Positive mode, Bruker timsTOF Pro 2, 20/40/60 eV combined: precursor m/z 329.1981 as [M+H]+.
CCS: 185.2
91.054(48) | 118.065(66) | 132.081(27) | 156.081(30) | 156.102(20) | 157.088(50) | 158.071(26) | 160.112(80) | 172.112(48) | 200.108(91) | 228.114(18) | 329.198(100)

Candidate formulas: C18H24N4O2 (+2.7 ppm), C13H30FN2O4P (-5.8 ppm), C23H24N2 (-9.5 ppm); 29 CHNOPSFCl formulas within 10 ppm
Formula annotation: C18H24N4O2
What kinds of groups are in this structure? amide; benzene ring
Enter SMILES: Cc1ccc(-n2nnc(C(=O)NCC3CCCO3)c2C(C)C)cc1
